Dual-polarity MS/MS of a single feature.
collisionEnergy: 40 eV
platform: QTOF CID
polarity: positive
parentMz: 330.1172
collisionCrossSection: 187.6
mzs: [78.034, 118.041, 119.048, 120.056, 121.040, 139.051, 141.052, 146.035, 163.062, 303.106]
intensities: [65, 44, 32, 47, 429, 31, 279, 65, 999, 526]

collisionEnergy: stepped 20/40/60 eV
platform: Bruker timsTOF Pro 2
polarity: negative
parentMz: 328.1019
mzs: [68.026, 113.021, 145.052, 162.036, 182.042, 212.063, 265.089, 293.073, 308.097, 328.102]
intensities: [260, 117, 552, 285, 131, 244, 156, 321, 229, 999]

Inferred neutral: 329.1099 from 330.1172 as [M+H]+, 329.1092 from 328.1019 as [M-H]-
formula: C16H13F2N5O
fragments: from the [M-H]- precursor, 308.097 C16H11FN5O-, 293.073 C15H8FN5O-, 162.036 C9H5FNO-, 145.052 C7H5N4-, 68.026 C2H2N3-
smiles: CC(NC(=O)c1ccnc(-n2cncn2)c1)c1cc(F)ccc1F
